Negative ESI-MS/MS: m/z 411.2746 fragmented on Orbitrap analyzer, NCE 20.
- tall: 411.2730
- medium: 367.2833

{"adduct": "[M-H]-", "formula": "C23H40O6", "precursor_ion": "C23H39O6-", "class": "Lipids and lipid-like molecules > Prenol lipids > Diterpenoids", "groups": "carboxylic acid; alcohol", "smiles": "CC(=CC(C)CC(CO)CC(C)CC(C)C(C)O)C=C(CC(C)C(=O)O)C(=O)O"}
